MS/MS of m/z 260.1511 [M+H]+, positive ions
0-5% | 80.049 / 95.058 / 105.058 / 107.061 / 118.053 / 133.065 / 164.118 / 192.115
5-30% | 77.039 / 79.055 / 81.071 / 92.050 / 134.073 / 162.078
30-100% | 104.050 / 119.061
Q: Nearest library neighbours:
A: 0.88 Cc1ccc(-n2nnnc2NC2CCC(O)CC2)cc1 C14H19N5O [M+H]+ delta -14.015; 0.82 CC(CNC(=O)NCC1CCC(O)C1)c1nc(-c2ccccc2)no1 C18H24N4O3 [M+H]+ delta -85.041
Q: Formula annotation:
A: C13H17N5O
Q: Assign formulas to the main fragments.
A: 162.078 C7H8N5+; 81.071 C6H9+; 79.055 C6H7+; 77.039 C6H5+
Q: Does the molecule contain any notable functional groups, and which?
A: alcohol, benzene ring
Q: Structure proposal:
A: C1(Nc2nnnn2-c2ccccc2)CCC(O)CC1
Q: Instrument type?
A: Bruker timsTOF Pro 2
Q: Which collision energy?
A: 40 eV
Q: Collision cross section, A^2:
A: 163.4
